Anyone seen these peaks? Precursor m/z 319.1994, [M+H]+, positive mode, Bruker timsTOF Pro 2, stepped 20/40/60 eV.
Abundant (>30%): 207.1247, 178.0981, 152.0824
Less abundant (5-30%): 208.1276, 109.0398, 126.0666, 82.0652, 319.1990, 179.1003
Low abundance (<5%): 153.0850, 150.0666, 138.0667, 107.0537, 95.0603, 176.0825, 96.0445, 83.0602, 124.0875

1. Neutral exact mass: 318.1917
2. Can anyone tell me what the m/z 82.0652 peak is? C5H8N+
3. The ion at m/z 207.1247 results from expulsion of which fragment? C4H8N4
4. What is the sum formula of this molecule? C14H22N8O
5. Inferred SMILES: CCCn1nnnc1CN1CCN(c2nccc(OC)n2)CC1
